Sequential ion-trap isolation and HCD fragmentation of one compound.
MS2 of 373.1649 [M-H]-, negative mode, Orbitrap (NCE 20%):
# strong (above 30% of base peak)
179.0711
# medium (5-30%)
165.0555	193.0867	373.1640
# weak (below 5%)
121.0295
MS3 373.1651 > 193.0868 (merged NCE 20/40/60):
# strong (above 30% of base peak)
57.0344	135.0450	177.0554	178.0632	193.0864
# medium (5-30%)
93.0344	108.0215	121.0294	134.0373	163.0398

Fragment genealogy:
C21H25O6- -(C10H12O3)-> C11H13O3-
formula	C21H26O6
name	(5S)-5-hydroxy-1,7-bis(4-hydroxy-3-methoxyphenyl)heptan-3-one
smiles	O(C)c1cc(CCC(=O)CC(O)CCc2ccc(O)c(OC)c2)ccc1O
